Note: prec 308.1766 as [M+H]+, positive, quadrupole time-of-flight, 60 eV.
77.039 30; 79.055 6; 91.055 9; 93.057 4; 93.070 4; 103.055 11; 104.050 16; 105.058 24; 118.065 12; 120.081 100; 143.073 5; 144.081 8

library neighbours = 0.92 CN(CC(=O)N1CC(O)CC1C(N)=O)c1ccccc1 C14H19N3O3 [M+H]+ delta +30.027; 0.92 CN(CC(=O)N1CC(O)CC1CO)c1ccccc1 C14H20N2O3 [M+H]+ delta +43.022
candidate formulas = C16H22FN3O2 (-0.9 ppm), C11H23ClFN7 (+1.9 ppm), C17H26NO2P (-2.6 ppm), C19H21N3O (+2.8 ppm), C11H25N5O3S (+4.9 ppm); 16 CHNOPSFCl formulas within 10 ppm
formula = C19H21N3O
precursor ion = C19H22N3O+
fragments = 120.081 C8H10N+; 105.058 C7H7N+; 77.039 C6H5+
diagnostic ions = 77.039 = phenyl
smiles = CN(CC(=O)NCCc1c[nH]c2ccccc12)c1ccccc1
